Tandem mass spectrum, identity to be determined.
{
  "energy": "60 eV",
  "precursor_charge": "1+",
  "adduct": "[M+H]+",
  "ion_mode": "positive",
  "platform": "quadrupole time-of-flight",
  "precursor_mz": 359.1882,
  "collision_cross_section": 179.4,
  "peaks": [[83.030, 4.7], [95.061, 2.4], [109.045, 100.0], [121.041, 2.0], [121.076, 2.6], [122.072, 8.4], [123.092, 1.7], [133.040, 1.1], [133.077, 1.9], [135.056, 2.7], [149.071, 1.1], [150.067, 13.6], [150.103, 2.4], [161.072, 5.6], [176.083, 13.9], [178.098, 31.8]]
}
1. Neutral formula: C19H23FN4O2
2. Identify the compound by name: 2-{1-[3-(2-fluorophenyl)-2-methylpropanoyl]piperidin-4-yl}-1H-imidazole-4-carboxamide
3. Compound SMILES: n1c(C(N)=O)c[nH]c1C1CCN(C(=O)C(C)Cc2ccccc2F)CC1
